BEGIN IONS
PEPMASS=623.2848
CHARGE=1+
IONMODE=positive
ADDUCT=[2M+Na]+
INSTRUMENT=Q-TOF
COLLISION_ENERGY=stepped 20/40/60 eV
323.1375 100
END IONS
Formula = C17H20N2O3
Fragments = 323.1375 C17H20N2NaO3+
Rdbe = 9
Smiles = O=C(CCN1C(=O)CCC1=O)NC1(c2ccccc2)CCC1
